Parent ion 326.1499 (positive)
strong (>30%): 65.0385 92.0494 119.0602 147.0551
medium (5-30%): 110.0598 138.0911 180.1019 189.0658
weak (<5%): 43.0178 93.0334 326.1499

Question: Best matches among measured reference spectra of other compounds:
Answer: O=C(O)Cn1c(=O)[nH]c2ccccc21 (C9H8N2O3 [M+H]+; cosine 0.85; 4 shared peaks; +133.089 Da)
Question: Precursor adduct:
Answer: [M+H]+
Question: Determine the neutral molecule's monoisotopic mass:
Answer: 325.1426
Question: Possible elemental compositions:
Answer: C18H19N3O3 (-0.1 ppm), C10H20F5N3O3 (+0.4 ppm), C15H23ClF3NO (+1.8 ppm), C12H25Cl2N5O (-3.1 ppm), C11H16FN9O2 (+4.7 ppm); 18 CHNOPSFCl formulas within 5 ppm
Question: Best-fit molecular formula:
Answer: C18H19N3O3
Question: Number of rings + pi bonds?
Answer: 11
Question: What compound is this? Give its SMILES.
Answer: CCOc1ccc(NC(=O)CC2Nc3ccccc3NC2=O)cc1
Question: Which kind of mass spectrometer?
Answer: Orbitrap ID-X, MSn scans merged into one pseudo-MS2
Question: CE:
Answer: merged NCE 15/20/40/60
